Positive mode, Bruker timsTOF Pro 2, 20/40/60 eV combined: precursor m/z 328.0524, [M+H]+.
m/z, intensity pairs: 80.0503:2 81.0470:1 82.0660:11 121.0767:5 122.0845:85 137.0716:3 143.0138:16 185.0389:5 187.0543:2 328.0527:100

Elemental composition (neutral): C13H14ClN3O3S. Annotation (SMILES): O=S(=O)(Nc1cc(O)ccc1Cl)c1cnc2n1CCCC2.
